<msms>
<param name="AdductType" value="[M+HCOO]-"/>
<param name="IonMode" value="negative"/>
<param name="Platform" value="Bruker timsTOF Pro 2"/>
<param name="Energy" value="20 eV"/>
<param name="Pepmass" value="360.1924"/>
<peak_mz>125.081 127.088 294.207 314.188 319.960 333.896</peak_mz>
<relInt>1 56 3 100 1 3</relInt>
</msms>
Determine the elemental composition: C18H25N3O2
Structure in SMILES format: C1CN(C(=O)NC2CC2c2ccc(C)c(C)c2)CCC1C(N)=O
Exam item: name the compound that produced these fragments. N1-[2-(3,4-dimethylphenyl)cyclopropyl]piperidine-1,4-dicarboxamide
